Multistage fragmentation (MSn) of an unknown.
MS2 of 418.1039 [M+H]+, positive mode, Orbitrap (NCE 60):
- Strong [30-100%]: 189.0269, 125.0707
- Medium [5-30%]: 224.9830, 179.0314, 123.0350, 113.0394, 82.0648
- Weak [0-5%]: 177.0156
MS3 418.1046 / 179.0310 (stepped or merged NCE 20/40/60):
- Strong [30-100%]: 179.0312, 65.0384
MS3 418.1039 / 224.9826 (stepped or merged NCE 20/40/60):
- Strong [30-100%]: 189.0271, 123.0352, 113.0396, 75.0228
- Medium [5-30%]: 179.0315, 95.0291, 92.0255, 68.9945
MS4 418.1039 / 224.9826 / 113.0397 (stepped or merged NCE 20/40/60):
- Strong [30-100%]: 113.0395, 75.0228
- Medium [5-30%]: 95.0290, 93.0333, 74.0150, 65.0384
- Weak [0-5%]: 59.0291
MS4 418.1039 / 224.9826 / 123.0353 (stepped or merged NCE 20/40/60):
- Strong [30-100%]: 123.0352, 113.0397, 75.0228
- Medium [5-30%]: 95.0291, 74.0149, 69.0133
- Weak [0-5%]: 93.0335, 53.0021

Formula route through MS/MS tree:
C17H19F3N3O4S+, minus C10H15N3O gives C7H4F3O3S+
Question: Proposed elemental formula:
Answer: C17H18F3N3O4S
Question: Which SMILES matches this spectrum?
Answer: Cc1cc(C)nc(OC2CCN(S(=O)(=O)c3ccc(OC(F)(F)F)cc3)C2)n1
